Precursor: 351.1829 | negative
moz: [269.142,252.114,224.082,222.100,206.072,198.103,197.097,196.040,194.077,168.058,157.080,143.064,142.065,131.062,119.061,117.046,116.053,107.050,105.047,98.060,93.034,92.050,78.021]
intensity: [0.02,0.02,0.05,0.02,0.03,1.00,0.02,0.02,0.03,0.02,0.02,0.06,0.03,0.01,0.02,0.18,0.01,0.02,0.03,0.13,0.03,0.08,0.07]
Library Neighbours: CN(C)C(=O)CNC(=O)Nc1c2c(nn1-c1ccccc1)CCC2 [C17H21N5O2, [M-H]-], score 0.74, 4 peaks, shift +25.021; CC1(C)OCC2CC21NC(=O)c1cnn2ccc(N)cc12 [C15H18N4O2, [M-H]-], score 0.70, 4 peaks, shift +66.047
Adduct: [M-H]-
Candidate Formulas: C20H24N4O2 (+0.7 ppm), C13H24N10S (-1.2 ppm), C16H29FO7 (+1.3 ppm), C15H27F3N4S (-1.9 ppm), C16H32O6S (-5.1 ppm); 39 CHNOPSFCl formulas within 10 ppm
Formula: C20H24N4O2
Precursor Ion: C20H23N4O2-
Smiles: CC1CC1C(=O)NCCC(=O)Nc1c2c(nn1-c1ccccc1)CCC2
Instrument: Bruker timsTOF Pro 2
Collision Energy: 60 eV
Ccs: 191.0
